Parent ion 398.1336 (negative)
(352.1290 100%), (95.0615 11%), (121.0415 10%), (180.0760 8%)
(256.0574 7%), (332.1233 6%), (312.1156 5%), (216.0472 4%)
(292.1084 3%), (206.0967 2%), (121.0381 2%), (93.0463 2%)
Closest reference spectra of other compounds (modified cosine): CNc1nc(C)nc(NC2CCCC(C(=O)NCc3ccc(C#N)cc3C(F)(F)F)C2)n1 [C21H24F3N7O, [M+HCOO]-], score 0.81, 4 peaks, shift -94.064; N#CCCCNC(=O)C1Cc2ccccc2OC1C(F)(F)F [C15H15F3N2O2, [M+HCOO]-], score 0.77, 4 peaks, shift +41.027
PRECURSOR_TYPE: [M+HCOO]-
Provide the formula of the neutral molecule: C17H18F3N3O2
Which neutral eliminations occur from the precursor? CH2O2 (formic acid from the adduct) to 352.1290
Output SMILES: Cn1nccc1CC(=O)N1CC(O)CC1c1ccccc1C(F)(F)F
Which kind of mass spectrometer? Bruker timsTOF Pro 2
Collision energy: stepped 20/40/60 eV
CCS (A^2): 185.2
